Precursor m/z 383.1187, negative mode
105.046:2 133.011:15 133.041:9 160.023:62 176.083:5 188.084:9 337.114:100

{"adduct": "[M+HCOO]-", "formula": "C18H18N4OS", "groups": "urea, benzene ring, pyridine, thiazole", "name": "3-[1-(4-phenyl-1,3-thiazol-2-yl)ethyl]-1-[(pyridin-4-yl)methyl]urea", "smiles": "CC(NC(=O)NCc1ccncc1)c1nc(-c2ccccc2)cs1", "instrument": "Bruker timsTOF Pro 2", "collision_energy": "20/40/60 eV combined", "ccs": "199.7"}
